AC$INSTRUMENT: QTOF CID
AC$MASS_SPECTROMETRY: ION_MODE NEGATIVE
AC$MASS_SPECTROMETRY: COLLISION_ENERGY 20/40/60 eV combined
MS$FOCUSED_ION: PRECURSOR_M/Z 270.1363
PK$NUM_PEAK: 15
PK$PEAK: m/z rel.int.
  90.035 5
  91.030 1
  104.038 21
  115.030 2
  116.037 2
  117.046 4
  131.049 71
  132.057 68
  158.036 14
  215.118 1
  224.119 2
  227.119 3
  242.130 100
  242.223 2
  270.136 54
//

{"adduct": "[M-H]-", "candidate_formulas": "C14H17N5O (+1.0 ppm), C14H25NS2 (+2.7 ppm), C12H22N3O2P (-5.1 ppm), C8H22ClN5O3 (+9.1 ppm), C10H23ClFN3O2 (-10.0 ppm); 15 CHNOPSFCl formulas within 10 ppm", "formula": "C14H17N5O", "smiles": "O=C(Nc1cccc(-n2cnnn2)c1)C1CCCCC1"}
